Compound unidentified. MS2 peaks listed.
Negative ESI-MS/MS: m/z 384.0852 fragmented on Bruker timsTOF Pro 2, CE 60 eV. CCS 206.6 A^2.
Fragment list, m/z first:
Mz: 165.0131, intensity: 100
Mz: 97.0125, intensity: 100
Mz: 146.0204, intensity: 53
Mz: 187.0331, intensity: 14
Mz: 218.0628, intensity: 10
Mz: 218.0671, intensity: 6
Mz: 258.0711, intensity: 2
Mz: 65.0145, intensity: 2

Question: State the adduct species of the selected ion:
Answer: [M-H]-
Question: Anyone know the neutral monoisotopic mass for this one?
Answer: 385.0919
Question: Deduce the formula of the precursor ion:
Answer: C19H18N3O2S2-
Question: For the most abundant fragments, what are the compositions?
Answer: 187.0331 C10H7N2S-; 97.0125 C5H5S-
Question: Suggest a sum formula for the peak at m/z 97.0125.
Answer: C5H5S-
Question: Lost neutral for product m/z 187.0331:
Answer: C9H11NO2S
Question: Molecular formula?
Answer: C19H19N3O2S2
Question: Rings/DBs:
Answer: 12
Question: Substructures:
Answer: amide; benzene ring; thiophene; thiazole
Question: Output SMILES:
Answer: CC(=O)NCCc1ccc(-c2csc(NC(=O)c3ccc(C)s3)n2)cc1
Question: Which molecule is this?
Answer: N-{4-[4-(2-acetamidoethyl)phenyl]-1,3-thiazol-2-yl}-5-methylthiophene-2-carboxamide
